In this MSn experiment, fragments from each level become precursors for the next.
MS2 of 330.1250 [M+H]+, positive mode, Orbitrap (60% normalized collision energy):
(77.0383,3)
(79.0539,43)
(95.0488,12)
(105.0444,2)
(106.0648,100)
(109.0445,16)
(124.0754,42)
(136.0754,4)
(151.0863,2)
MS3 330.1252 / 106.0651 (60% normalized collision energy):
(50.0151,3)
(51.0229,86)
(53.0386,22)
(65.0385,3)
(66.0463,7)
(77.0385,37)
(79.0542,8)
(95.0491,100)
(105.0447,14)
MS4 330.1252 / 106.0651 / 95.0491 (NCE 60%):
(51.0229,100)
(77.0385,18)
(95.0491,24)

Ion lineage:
C17H17FN3O3+, minus C10H9FN2O3 gives C7H8N+
formula: C17H16FN3O3
smiles: COc1ccc(C)nc1Cn1c(Cc2ccc(F)cc2)noc1=O
